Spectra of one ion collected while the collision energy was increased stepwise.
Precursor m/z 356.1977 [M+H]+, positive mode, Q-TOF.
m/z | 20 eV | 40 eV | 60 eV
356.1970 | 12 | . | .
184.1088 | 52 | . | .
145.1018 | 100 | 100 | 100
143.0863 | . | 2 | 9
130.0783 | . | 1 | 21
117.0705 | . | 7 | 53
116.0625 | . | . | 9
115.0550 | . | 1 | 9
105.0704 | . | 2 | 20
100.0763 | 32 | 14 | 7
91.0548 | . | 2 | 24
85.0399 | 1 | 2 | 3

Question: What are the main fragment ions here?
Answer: 184.1088 C8H14N3O2+, 145.1018 C11H13+, 130.0783 C10H10+, 117.0705 C9H9+, 105.0704 C8H9+, 100.0763 C5H10NO+, 91.0548 C7H7+
Question: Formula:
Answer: C20H25N3O3
Question: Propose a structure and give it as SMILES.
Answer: COC1CC(c2nnc(C)o2)N(C(=O)C2(C)CCCc3ccccc32)C1
